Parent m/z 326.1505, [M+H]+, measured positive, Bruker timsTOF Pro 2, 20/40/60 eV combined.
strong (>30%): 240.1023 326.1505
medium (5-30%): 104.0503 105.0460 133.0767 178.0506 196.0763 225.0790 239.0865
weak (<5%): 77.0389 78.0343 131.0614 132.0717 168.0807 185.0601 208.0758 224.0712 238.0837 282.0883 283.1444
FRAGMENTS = 240.1023 C15H14NO2+; 225.0790 C14H11NO2+; 196.0763 C13H10NO+; 178.0506 C9H8NO3+; 133.0767 C8H9N2+; 105.0460 C6H5N2+; 104.0503 C7H6N+; 78.0343 C5H4N+
FORMULA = C18H19N3O3
RDBE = 11
SMILES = CCN1C(=O)NC2CC1(c1cccnc1)Oc1c(OC)cccc12
